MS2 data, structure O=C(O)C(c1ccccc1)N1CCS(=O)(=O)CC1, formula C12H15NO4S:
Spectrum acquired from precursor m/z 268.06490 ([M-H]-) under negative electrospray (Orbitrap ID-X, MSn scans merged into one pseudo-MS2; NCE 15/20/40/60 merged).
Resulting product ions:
strong (>30%): 63.96219 78.98558 93.00114 105.00121 132.08153 224.07458
medium (5-30%): 64.96998
